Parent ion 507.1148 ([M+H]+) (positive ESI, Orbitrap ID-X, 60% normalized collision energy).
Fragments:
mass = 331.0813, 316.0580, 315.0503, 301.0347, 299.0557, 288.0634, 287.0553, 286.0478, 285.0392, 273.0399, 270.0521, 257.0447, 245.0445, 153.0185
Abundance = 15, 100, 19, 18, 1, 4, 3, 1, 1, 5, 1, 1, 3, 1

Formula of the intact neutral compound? C23H22O13
Structure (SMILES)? c1(OC)c(-c2ccc(O)c(OC)c2)oc2cc(OC3OC(C(=O)O)C(O)C(O)C3O)cc(O)c2c1=O
